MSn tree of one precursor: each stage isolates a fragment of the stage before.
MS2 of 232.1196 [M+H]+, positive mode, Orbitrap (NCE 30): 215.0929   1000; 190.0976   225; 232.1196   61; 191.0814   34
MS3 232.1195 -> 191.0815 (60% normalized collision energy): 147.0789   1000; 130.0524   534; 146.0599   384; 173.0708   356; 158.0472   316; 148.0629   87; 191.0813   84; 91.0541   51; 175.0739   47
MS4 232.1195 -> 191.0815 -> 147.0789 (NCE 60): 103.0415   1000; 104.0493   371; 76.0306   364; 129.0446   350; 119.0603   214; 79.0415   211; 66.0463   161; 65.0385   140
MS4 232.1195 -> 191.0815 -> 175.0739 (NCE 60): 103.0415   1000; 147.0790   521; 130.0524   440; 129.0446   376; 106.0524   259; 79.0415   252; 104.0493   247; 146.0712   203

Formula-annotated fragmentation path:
C11H14N5O+ -(C3H5)-> C8H9N5O+ -(N2O)-> C8H9N3+
Q: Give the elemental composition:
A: C11H13N5O
Q: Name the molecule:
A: MPO-IN-28
Q: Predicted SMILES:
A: COc1ccc2c(C)nc(N=C(N)N)nc2c1
